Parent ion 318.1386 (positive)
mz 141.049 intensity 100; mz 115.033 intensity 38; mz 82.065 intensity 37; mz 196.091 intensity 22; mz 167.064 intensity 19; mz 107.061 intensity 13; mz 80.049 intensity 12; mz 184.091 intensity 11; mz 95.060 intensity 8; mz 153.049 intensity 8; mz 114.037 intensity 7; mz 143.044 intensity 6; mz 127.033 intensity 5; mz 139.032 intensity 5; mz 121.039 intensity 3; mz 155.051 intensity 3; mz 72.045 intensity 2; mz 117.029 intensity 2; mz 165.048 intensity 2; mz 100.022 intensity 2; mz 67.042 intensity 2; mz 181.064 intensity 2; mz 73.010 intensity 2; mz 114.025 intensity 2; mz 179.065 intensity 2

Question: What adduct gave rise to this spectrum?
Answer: [M+H]+
Question: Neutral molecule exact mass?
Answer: 317.1310
Question: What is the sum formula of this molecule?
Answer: C15H19N5OS
Question: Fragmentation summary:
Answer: 196.091 C9H14N3S+; 184.091 C8H14N3S+; 167.064 C8H11N2S+; 141.049 C6H9N2S+; 115.033 C4H7N2S+; 107.061 C6H7N2+; 82.065 C5H8N+; 80.049 C5H6N+
Question: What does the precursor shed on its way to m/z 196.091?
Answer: C6H6N2O
Question: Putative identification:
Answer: 2-[4-(4-methyl-1,3-thiazol-2-yl)piperazin-1-yl]-N-(pyridin-3-yl)acetamide
Question: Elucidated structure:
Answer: Cc1csc(N2CCN(CC(=O)Nc3cccnc3)CC2)n1
Question: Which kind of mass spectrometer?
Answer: Bruker timsTOF Pro 2
Question: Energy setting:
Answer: 40 eV
Question: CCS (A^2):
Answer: 177.8
